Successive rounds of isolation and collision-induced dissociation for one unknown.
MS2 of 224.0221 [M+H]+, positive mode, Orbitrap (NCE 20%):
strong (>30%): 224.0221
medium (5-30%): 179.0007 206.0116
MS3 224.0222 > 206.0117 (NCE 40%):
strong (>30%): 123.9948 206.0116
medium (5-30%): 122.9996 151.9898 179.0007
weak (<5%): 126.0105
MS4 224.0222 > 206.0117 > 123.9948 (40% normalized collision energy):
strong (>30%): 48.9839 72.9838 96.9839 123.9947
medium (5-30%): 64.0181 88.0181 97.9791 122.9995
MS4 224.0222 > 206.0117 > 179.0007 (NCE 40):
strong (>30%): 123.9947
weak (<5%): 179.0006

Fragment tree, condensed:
C9H7ClN3O2+ -(H2O)-> C9H5ClN3O+ -(CHN)-> C8H4ClN2O+
Formula	C9H6ClN3O2
Name	5-CHLORO-2-(1H-1,2,4-TRIAZOL-1-YL)BENZOIC ACID
Smiles	O=C(O)c1cc(Cl)ccc1-n1cncn1
